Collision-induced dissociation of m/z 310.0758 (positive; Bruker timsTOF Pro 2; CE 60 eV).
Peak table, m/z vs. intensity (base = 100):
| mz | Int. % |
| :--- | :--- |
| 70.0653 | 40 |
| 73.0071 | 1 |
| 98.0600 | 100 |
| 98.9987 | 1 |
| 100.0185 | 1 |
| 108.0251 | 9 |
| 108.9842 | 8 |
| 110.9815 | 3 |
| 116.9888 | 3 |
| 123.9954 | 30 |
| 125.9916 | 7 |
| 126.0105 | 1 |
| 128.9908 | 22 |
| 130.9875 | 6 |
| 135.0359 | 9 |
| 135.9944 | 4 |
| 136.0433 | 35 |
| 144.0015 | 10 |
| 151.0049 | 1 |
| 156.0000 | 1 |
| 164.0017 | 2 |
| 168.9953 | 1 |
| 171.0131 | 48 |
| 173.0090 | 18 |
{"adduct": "[M+H]+", "neutral_mass": "309.0680", "fragments": "171.0131 C7H5ClFN2+, 136.0433 C7H5FN2+, 135.0359 C7H4FN2+, 128.9908 C6H3ClF+, 108.9842 C6H2Cl+, 98.0600 C5H8NO+, 70.0653 C4H8N+", "formula": "C14H13ClFN3O2", "rdbe": "9", "smiles": "O=C1CCCC(Cc2nc(-c3ccc(Cl)cc3F)no2)N1"}
